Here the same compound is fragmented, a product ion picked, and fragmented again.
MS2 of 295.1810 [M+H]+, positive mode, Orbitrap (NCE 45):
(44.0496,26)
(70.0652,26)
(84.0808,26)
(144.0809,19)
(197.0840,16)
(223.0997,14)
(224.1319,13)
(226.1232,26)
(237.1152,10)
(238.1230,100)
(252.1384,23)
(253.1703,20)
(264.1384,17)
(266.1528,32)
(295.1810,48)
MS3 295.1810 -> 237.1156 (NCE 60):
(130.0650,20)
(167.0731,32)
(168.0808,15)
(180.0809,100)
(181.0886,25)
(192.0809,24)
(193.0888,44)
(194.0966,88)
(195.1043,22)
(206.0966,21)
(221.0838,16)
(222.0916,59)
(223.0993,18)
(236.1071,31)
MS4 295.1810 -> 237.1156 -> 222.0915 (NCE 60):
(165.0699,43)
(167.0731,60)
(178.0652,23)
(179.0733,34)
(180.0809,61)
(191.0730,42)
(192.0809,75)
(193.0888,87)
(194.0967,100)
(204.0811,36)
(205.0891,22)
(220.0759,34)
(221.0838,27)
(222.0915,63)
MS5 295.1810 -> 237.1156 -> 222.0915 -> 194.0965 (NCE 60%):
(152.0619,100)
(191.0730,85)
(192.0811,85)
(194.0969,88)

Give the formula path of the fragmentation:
C19H23N2O+ -(C3H8N)-> C16H15NO+ -(CH3)-> C15H12NO+ -(CO)-> C14H12N+
Which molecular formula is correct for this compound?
C19H22N2O
Assign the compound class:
Alkaloids and derivatives > Eburnan-type alkaloids
Natural-product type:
Alkaloids / Tryptophan alkaloids
Resolved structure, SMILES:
CCC12CCCN3CCc4c(n(c5ccccc45)C(=O)C1)C32
Name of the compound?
eburnamonine
Occurrence, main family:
Apocynaceae
